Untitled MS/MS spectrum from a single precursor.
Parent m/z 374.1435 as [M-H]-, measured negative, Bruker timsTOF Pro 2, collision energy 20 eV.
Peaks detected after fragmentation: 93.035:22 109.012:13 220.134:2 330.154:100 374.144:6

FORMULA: C20H25NO4S
SMILES: Cc1sc(C(=O)O)cc1CN1CC(COc2ccccc2)OC(C)(C)C1
